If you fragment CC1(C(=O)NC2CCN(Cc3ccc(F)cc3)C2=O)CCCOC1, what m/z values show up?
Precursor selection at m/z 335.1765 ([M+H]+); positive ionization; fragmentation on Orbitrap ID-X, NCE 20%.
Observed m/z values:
[57.033,7] [C3H5O+]
[99.080,100] [C6H11O+]
[109.044,8] [C7H6F+]
[192.082,11] [C11H11FNO+]
[209.108,5] [C14H13N2+]
[287.155,5] [C17H20FN2O+]
[317.166,79] [C18H22FN2O2+]
[335.176,88] [C18H24FN2O3+]
